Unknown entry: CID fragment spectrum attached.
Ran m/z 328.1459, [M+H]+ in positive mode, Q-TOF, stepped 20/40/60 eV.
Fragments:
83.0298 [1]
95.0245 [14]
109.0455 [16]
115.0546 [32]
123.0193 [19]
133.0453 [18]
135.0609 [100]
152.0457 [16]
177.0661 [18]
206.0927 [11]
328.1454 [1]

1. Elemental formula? C18H18FN3O2
2. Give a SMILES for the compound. O=C(c1cnc(OCC2CC2)cn1)N1CCC1c1ccccc1F
3. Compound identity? 2-(cyclopropylmethoxy)-5-[2-(2-fluorophenyl)azetidine-1-carbonyl]pyrazine
